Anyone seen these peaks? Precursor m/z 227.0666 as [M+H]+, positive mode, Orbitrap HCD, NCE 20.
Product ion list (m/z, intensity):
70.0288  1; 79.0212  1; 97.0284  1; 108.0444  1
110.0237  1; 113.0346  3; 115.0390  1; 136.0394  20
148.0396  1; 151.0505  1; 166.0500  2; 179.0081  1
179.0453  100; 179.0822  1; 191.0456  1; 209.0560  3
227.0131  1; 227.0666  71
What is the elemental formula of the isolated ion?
C9H11N2O5+
Exercise: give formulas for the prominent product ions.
179.0453 C8H7N2O3+; 136.0394 C7H6NO2+
Fragment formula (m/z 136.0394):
C7H6NO2+
Identify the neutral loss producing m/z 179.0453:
CH4O2
Best-fit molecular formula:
C9H10N2O5
Assigned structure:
O=c1ccn2c(n1)OC1C(O)C(CO)OC12
